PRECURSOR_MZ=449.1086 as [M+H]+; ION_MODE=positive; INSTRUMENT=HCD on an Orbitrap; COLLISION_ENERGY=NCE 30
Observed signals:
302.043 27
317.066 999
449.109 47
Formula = C21H20O11
Precursor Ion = C21H21O11+
Groups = phenol, alcohol, methoxy, glycoside, benzene ring
Name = Quercetin 3-methyl ether 3'-xyloside
Smiles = COc1c(-c2ccc(O)c(OC3OCC(O)C(O)C3O)c2)oc2cc(O)cc(O)c2c1=O
Reported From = Nymphaea alba, Dacrycarpus dacrydioides
